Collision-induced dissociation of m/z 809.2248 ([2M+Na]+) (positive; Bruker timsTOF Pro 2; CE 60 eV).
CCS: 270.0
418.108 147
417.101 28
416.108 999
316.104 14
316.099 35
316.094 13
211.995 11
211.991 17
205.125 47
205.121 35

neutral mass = 393.1181
formula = C18H23N3O3S2
precursor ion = C36H46N6NaO6S4+
groups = amide; thioether; benzene ring
smiles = Cc1nnc(SCC(=O)NC(c2ccc3c(c2)OCCCO3)C(C)C)s1
